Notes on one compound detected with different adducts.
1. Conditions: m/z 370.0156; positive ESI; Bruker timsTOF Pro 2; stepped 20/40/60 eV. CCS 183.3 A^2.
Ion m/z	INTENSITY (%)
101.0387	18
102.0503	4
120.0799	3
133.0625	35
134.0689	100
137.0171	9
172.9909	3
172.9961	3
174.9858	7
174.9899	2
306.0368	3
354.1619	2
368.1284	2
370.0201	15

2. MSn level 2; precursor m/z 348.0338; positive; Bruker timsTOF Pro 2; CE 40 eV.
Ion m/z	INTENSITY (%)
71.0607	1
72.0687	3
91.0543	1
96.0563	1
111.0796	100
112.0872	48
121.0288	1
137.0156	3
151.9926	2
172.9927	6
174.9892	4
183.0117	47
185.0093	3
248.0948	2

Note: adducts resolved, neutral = 347.0264 from 370.0156 as [M+Na]+; 347.0265 from 348.0338 as [M+H]+.
Formula: C13H15Cl2N3O2S
Fragments: from the [M+Na]+ precursor, 134.0689 C5H9N3Na+; 101.0387 C8H5+
Smiles: Cc1nnc(CS(=O)(=O)C(C)c2ccc(Cl)c(Cl)c2)n1C
